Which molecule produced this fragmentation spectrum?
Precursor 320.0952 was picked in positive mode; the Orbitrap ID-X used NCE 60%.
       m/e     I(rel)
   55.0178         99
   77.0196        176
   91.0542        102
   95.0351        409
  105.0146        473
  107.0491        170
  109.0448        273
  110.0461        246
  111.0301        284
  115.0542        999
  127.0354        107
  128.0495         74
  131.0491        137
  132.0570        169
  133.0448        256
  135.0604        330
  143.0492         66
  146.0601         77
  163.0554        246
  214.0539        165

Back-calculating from [M+H]+, 320.0952 - 1.0073 yields a neutral mass of 319.0879 Da.
Taking C14H11F2N5O2 from the 31 candidates at 5 ppm (-0.5 ppm error, RDBE 11).
Proposed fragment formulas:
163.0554 C10H8FO+, loss of C4H4FN5O
135.0604 C9H8F+, loss of C5H4FN5O2
133.0448 C9H6F+, loss of C5H6FN5O2
115.0542 C9H7+, loss of C5H5F2N5O2
110.0461 C3H4N5+, loss of C11H8F2O2
109.0448 C7H6F+, loss of C7H6FN5O2
105.0146 C4H3F2O+, loss of C10H9N5O
All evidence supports C14H11F2N5O2 with the connectivity c12ccccc1OC(C(F)F)C(c1nc(-c3ncn[nH]3)no1)C2.
